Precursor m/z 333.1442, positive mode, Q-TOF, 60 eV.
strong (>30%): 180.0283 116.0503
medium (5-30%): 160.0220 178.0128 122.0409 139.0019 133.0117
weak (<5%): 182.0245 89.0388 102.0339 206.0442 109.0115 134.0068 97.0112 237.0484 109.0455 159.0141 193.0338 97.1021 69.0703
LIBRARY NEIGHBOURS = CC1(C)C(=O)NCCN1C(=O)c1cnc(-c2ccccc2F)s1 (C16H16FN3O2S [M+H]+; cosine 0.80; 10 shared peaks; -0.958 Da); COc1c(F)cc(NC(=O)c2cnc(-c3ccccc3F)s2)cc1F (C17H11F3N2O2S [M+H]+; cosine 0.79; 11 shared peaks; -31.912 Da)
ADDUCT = [M+H]+
NEUTRAL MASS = 332.1359
FORMULA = C18H21FN2OS
FRAGMENTS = 180.0283 C9H7FNS+, 178.0128 C9H5FNS+, 160.0220 C9H6NS+
GROUPS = amide; benzene ring; thiazole; aryl fluoride
SMILES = CN(C(=O)c1cnc(-c2ccccc2F)s1)C1CCCCCC1
